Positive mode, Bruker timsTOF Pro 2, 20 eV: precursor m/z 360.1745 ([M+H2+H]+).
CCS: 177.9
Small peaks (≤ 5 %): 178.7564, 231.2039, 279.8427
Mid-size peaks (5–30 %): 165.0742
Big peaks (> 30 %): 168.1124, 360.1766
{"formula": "C19H23N3O2S", "precursor_ion": "C19H26N3O2S+", "fragments": "168.1124 C8H14N3O+, 165.0742 C10H13S+", "rdbe": "10", "smiles": "Cc1noc(C2CCCN(C(=O)CSc3ccc4c(c3)CCC4)C2)n1"}
